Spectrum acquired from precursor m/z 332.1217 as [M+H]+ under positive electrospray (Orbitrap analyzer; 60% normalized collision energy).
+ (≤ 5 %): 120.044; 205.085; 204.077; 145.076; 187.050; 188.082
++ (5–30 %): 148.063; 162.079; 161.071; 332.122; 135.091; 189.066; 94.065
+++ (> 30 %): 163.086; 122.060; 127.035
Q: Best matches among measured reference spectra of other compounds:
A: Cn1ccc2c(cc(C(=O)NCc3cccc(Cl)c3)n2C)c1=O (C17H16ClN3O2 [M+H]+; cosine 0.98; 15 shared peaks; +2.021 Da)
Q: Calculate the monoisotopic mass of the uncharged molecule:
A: 331.1132
Q: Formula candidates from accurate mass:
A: C12H18F5N3S (+0.8 ppm), C15H20F2NO3P (-1.4 ppm), C11H23ClFN3O3S (+3.5 ppm), C17H15F2N3O2 (+3.6 ppm); 31 CHNOPSFCl formulas within 5 ppm
Q: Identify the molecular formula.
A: C17H15F2N3O2
Q: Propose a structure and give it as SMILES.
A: c1(C(=O)NCc2cc(F)cc(F)c2)cc2c(=O)n(C)ccc2n1C
Q: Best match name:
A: N-[(3,5-DIFLUOROPHENYL)METHYL]-1,5-DIMETHYL-4-OXO-1H,4H,5H-PYRROLO[3,2-C]PYRIDINE-2-CARBOXAMIDE
